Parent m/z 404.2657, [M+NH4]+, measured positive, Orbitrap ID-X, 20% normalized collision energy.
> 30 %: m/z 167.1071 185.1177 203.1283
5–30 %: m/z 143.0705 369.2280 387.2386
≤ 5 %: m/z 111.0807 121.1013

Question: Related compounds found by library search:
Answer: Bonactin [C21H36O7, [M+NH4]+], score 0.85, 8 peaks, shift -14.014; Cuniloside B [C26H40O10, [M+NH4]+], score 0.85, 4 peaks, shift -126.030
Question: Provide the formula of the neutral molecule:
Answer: C20H34O7
Question: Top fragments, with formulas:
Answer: 387.2386 C20H35O7+; 369.2280 C20H33O6+; 203.1283 C10H19O4+; 185.1177 C10H17O3+; 167.1071 C10H15O2+; 143.0705 C7H11O3+; 121.1013 C9H13+; 111.0807 C7H11O+
Question: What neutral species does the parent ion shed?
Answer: H3N (ammonia from the adduct) to 387.2386
Question: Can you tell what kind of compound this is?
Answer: Carboxylic acids and derivatives / Dicarboxylic acids and derivatives
Question: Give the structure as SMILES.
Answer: O=C(OC(C)CC1CCC(C(C)C(=O)O)O1)C(C)C1CCC(CC(C)O)O1
